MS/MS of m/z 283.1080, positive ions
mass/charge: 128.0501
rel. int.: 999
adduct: [M+H-NH3]+
candidate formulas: C16H17N3O3 (+0.9 ppm), C9H17N9OS (-1.4 ppm), C10H18N7O2P (+4.4 ppm), C9H22FN5OS2 (+7.7 ppm); 32 CHNOPSFCl formulas within 10 ppm
formula: C16H17N3O3
fragments: 128.0501 C9H6N+
smiles: COC1CC(C(N)=O)N(C(=O)c2nccc3ccccc23)C1
instrument: Bruker timsTOF Pro 2
collision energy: 40 eV
ccs: 157.3
